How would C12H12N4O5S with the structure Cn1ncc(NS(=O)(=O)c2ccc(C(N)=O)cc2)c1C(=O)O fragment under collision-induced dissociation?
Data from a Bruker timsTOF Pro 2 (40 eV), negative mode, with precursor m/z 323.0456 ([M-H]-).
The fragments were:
LARGE (> 30 %): 120.0451 [C7H6NO-],136.0403,141.0017 [C6H5O2S-],184.0074 [C7H6NO3S-],236.0500 [C10H10N3O2S-]
MEDIUM (5–30 %): 161.0719,200.0703,215.0935,221.0260,279.0557 [C11H11N4O3S-]
SMALL (≤ 5 %): 139.9941 [C4H2N3OS-],188.0835
Ion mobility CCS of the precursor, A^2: 158.1
